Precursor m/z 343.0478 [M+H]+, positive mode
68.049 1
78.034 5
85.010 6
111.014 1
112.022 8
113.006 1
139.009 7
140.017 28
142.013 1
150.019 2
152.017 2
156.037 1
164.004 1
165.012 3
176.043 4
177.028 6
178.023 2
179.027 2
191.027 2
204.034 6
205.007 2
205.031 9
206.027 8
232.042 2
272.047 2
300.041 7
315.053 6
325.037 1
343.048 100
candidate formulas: C13H15ClF3O3P (+1.7 ppm), C13H9F3N4O2S (+2.0 ppm), C15H8ClFN6O (-7.9 ppm); 133 CHNOPSFCl formulas within 10 ppm
formula: C13H9F3N4O2S
fragments: 315.053 C12H10F3N4OS+; 177.028 C6H4F3N2O+
smiles: Cc1cc2c(=O)[nH]c(-c3cnc(OCC(F)(F)F)cn3)nc2s1
instrument: Bruker timsTOF Pro 2
collision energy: stepped 20/40/60 eV
ccs: 173.0
